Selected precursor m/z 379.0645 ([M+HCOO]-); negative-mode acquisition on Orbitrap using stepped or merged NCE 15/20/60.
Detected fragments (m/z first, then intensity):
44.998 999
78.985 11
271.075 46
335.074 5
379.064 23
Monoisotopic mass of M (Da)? 334.0657. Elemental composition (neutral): C12H18N2O5S2. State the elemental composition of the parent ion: C13H19N2O7S2-. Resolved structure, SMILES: CS(=O)(=O)c1ccc(S(=O)(=O)N2CCCC(O)CC2)cn1.
